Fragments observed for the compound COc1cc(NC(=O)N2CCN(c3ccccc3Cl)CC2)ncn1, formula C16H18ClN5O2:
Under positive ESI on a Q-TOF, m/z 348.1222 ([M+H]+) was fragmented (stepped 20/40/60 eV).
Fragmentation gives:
• 111.019 → 35
• 118.065 → 8 <C8H8N+>
• 119.073 → 9 <C8H9N+>
• 152.046 → 100 <C6H6N3O2+>
• 197.085 → 72 <C10H14ClN2+>
